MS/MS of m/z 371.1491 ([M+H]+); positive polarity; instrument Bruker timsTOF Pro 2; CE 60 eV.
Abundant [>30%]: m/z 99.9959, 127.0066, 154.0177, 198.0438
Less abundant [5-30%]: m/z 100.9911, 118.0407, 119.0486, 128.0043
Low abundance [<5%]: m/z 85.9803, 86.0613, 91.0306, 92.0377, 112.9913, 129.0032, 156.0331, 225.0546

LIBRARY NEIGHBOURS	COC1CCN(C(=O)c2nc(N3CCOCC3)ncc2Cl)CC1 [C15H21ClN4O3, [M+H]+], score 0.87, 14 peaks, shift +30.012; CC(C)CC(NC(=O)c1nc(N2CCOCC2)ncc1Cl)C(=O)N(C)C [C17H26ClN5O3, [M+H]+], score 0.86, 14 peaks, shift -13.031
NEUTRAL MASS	370.1408
FORMULA	C16H23ClN4O4
PRECURSOR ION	C16H24ClN4O4+
FRAGMENTS	198.0438 C8H9ClN3O+; 154.0177 C6H5ClN3+; 118.0407 C6H4N3+
SMILES	COC(=O)C(CC(C)C)NC(=O)c1nc(N2CCOCC2)ncc1Cl
